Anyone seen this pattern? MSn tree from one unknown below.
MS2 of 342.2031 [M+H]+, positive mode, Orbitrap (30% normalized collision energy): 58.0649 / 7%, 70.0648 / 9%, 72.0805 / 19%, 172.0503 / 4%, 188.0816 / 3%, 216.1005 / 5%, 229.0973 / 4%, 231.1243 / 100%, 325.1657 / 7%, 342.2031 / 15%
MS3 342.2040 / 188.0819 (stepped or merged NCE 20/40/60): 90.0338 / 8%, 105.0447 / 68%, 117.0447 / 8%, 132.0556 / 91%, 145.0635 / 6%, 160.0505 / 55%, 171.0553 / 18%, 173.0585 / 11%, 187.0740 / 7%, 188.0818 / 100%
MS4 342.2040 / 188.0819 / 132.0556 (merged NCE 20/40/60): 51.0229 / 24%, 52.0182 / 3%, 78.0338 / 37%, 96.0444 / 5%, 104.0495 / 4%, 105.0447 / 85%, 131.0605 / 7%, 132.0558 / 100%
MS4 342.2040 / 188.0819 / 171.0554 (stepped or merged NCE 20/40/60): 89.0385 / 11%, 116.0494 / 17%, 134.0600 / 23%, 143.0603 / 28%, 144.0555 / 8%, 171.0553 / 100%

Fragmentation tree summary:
C17H24N7O+, minus C7H14N4 gives C10H10N3O+, minus C3H4O gives C7H6N3+
C17H24N7O+, minus C7H14N4 gives C10H10N3O+, minus H3N gives C10H7N2O+
{"formula": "C17H23N7O", "smiles": "CC(C)c1n[nH]c(CN2CCN(c3cccc4[nH]c(=O)[nH]c34)CC2)n1"}
